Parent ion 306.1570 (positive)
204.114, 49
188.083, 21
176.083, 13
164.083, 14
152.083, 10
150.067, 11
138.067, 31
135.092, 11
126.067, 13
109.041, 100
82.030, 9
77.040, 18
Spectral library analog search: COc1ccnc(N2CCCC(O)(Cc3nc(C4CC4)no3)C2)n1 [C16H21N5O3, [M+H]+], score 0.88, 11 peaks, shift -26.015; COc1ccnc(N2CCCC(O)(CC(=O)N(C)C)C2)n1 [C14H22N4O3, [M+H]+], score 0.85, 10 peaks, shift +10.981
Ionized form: [M+H]+
Possible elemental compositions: C12H24N3O4P (-2.4 ppm), C14H19N5O3 (+3.1 ppm), C14H19F4N3 (-5.9 ppm), C9H20ClN9O (+5.9 ppm), C11H23N5O3S (-8.0 ppm); 19 CHNOPSFCl formulas within 10 ppm
Suggest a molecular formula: C14H19N5O3
Which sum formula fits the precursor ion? C14H20N5O3+
Exercise: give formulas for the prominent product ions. 204.114 C11H14N3O+, 138.067 C6H8N3O+, 109.041 C5H5N2O+
Connectivity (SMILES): C1N(c2nccc(OC)n2)CCCC1(O)Cc1nc(C)no1
Instrument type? Bruker timsTOF Pro 2
CE: 60 eV
CCS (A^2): 166.7
